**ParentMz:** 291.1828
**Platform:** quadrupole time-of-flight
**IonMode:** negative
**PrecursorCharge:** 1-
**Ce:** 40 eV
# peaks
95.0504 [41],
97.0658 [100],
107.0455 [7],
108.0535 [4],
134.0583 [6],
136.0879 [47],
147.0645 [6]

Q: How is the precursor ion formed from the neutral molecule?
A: [M-H]-
Q: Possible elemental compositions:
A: C15H24N4O2 (+0.5 ppm), C12H25FN4O3 (-3.4 ppm), C14H28O6 (+5.1 ppm), C8H21FN10O (+5.8 ppm), C11H20N10 (+9.7 ppm); 12 CHNOPSFCl formulas within 10 ppm
Q: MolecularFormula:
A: C15H24N4O2
Q: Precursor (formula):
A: C15H23N4O2-
Q: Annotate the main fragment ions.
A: 136.0879 C7H10N3-, 97.0658 C6H9O-, 95.0504 C6H7O-
Q: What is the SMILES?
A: Cn1c(CNC(=O)C2(O)CCCCC2)nnc1C1CCC1
